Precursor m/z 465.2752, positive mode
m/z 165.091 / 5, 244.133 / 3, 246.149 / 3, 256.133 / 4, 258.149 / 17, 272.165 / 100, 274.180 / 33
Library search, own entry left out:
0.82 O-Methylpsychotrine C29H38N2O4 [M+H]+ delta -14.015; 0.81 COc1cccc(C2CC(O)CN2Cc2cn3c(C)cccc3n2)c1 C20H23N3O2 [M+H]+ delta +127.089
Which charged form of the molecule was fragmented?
[M+H]+
Enter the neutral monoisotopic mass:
464.2675
Formula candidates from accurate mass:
C21H42ClN4O3P (-0.8 ppm), C28H36N2O4 (+0.9 ppm), C21H38F6N2S (+4.2 ppm), C17H38F2N4O8 (+4.6 ppm); 54 CHNOPSFCl formulas within 5 ppm
Proposed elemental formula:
C28H36N2O4
Parent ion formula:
C28H37N2O4+
Identify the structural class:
Emetine alkaloids
NP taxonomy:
Alkaloids; Tyrosine alkaloids
Inferred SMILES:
CCC1CN2CCc3cc(OC)c(OC)cc3C2CC1CC1=NCCc2cc(O)c(OC)cc21
What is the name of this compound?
Psychotrine
Has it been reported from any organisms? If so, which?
Alangium salviifolium, Alangium lamarckii, Pogonopus speciosus, among others
Instrument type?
Orbitrap ID-X
Which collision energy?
NCE 45%
